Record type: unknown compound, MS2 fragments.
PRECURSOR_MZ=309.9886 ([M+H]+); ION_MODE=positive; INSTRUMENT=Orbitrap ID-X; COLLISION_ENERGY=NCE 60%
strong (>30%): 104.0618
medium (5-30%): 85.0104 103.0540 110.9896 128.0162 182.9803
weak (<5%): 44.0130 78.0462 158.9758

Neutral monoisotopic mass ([M+H]+): 309.9886 - 1.0073 = 308.9813 Da
The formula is C13H12BrNOS (-3.2 ppm, RDBE 8).
Which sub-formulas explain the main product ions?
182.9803 C8H8Br+, loss of C5H5NOS
128.0162 C5H6NOS+, loss of C8H7Br
110.9896 C5H3OS+, loss of C8H10BrN
104.0618 C8H8+, loss of C5H5BrNOS
103.0540 C8H7+, loss of C5H6BrNOS
85.0104 C4H5S+, loss of C9H8BrNO
78.0462 C6H6+, loss of C7H7BrNOS
Note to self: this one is CC(NC(=O)c1cccs1)c1ccc(Br)cc1, C13H12BrNOS.
Some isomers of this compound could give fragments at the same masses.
